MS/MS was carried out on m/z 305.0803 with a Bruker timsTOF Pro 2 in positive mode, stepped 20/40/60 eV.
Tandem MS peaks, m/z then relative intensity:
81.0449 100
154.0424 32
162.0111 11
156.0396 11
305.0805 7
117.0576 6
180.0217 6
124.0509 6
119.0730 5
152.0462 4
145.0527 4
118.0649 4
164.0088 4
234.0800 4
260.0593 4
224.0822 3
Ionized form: [M+H]+. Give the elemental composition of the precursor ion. C14H14ClN4O2+. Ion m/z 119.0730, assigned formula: C8H9N+. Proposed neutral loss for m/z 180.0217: C5H7N3O. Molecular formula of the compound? C14H13ClN4O2. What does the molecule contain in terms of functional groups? amide, benzene ring, pyrazole, aryl chloride. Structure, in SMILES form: C(=O)(NCc1cc[nH]n1)C(=O)N1CCc2c(Cl)cccc21.
